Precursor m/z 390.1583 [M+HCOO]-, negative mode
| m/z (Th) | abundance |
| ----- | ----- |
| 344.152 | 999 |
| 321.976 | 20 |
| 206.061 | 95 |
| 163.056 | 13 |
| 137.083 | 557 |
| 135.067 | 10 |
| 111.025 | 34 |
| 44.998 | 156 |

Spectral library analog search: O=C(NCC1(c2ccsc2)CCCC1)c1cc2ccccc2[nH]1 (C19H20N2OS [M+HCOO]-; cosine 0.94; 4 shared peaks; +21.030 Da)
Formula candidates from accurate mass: C17H20FN5O2 (0.0 ppm), C14H29F2NO2S2 (-2.0 ppm), C20H19N5O (+3.3 ppm), C16H24FNO6 (+3.9 ppm); 25 CHNOPSFCl formulas within 5 ppm
State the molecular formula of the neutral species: C17H20FN5O2
Interpreted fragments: 344.152 C17H19FN5O2-, 137.083 C6H9N4-, 111.025 C6H4FO-
Losses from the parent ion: CH2O2 (formic acid from the adduct) to 344.152
Annotation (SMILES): c1cc2c(cc1F)OCCCC2NC(=O)N1CCn2nc(C)nc2C1
Which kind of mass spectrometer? Orbitrap ID-X
Which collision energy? 20% (normalized)
